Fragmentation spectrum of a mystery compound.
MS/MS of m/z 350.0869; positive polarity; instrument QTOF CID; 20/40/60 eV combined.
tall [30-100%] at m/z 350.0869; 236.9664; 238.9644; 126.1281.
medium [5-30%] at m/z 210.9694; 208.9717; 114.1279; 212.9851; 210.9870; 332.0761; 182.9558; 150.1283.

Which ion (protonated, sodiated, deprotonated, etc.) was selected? [M+H]+. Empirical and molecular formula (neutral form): C16H20BrN3O. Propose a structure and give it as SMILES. CC1CC(C)CN(Cc2cc(=O)n3cc(Br)ccc3n2)C1.
